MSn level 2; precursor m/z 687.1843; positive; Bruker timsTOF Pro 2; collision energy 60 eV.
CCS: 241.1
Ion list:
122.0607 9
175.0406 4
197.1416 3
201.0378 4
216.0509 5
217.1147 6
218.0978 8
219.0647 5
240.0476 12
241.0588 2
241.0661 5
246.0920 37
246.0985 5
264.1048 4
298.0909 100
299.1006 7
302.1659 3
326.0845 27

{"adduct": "[2M+H]+", "neutral_mass": "343.0890", "formula": "C15H18FNO5S", "fragments": "298.0909 C14H17FNO3S+; 246.0920 C14H13FNO2+; 218.0978 C13H13FNO+", "rdbe": "7", "groups": "carboxylic acid; amide; sulfone; benzene ring; aryl fluoride", "smiles": "CS(=O)(=O)Cc1ccc(F)cc1CNC(=O)C1(C(=O)O)CCC1"}
